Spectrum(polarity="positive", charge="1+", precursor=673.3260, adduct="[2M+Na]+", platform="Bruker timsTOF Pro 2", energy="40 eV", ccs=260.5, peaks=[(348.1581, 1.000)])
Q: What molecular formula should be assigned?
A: C20H23NO3
Q: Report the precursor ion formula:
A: C40H46N2NaO6+
Q: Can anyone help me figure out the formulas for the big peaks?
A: 348.1581 C20H23NNaO3+
